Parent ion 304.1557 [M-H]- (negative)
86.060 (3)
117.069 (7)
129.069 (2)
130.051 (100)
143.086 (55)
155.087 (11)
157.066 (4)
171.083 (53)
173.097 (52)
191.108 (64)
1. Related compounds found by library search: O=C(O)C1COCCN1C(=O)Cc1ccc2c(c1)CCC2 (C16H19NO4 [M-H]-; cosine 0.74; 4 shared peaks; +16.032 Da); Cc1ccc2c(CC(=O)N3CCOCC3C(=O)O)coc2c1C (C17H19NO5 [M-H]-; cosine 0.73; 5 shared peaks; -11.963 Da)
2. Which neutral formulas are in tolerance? C17H23NO4 (+0.9 ppm), C10H23N7O2S (-1.4 ppm), C12H24ClN5O2 (+3.7 ppm), C17H24ClN3 (-9.5 ppm); 18 CHNOPSFCl formulas within 10 ppm
3. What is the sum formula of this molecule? C17H23NO4
4. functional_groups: carboxylic acid, amide, benzene ring, morpholine
5. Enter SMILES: Cc1ccc(CCCCC(=O)N2CCOCC2C(=O)O)cc1
6. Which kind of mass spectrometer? Bruker timsTOF Pro 2
7. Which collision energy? 60 eV
8. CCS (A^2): 178.6
